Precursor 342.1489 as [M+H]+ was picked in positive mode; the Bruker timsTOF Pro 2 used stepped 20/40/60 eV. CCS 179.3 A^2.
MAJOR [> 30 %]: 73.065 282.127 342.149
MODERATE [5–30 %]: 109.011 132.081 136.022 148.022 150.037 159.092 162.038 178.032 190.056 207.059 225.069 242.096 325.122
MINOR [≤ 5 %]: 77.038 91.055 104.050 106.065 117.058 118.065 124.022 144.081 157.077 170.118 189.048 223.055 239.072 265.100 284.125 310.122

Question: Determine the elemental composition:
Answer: C15H23N3O4S
Question: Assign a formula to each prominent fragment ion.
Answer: 282.127 C13H20N3O2S+, 242.096 C10H16N3O2S+, 225.069 C10H13N2O2S+, 150.037 C8H8NS+, 73.065 C4H9O+
Question: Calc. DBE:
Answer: 6
Question: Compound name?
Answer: 2-[4-(2-methoxybutanoyl)piperazin-1-yl]benzene-1-sulfonamide
Question: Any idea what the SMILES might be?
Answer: CCC(OC)C(=O)N1CCN(c2ccccc2S(N)(=O)=O)CC1
